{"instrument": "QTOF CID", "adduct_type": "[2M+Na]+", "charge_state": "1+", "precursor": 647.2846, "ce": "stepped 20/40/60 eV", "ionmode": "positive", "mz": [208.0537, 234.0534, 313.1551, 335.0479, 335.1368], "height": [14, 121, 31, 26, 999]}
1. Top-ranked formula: C18H20N2O3
2. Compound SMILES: c1(=O)[nH]c(C)c(-c2ccccc2)cc1C(=O)NCC1CCCO1
